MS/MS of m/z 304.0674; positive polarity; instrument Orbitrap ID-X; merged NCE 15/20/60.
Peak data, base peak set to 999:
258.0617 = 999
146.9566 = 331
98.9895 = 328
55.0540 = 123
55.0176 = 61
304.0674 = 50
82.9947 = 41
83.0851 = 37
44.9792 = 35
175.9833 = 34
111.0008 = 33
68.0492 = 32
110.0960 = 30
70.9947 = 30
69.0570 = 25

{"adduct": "[M+H]+", "formula": "C12H17NO4S2", "smiles": "CC(C)C1(C(=O)O)CCN(S(=O)(=O)c2cccs2)C1"}
